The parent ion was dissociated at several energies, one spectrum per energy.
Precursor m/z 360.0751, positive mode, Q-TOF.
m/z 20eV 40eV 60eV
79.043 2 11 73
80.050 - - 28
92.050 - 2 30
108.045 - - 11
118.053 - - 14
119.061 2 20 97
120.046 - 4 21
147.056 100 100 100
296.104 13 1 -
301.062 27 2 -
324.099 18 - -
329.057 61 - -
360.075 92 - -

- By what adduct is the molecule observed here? [M+H]+
- Formula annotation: C17H14ClN3O4
- Tentative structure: COc1cc(OC)c(NC(=O)c2cc(-c3ccncc3)on2)cc1Cl
